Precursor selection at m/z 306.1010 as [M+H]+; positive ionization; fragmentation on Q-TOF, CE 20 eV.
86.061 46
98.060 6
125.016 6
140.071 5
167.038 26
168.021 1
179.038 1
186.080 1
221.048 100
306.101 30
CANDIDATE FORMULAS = C15H16ClN3O2 (+2.0 ppm), C9H20FNO7S (-2.4 ppm), C7H21Cl2N7S (-6.2 ppm), C16H11N5O2 (+8.0 ppm), C8H21ClN3O5P (+9.8 ppm); 50 CHNOPSFCl formulas within 10 ppm
FORMULA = C15H16ClN3O2
SMILES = O=C1CCCN1CCc1nc(Cc2cccc(Cl)c2)no1
NAME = 1-(2-{3-[(3-chlorophenyl)methyl]-1,2,4-oxadiazol-5-yl}ethyl)pyrrolidin-2-one
